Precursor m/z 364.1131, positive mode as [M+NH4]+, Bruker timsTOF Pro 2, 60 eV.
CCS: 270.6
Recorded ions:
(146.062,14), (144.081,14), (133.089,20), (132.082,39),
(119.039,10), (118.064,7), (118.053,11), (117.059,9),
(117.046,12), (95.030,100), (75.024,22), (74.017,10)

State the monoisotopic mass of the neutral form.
346.0787
Possible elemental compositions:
C10H21ClFN4O2PS (-0.8 ppm), C17H15FN2O3S (+1.5 ppm), C13H14N8S2 (+2.9 ppm); 113 CHNOPSFCl formulas within 10 ppm
Give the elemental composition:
C17H15FN2O3S
What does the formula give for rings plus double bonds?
11
Propose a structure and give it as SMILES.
CC(C)(C#N)C(=O)Nc1ccc(S(=O)(=O)c2ccc(F)cc2)cc1
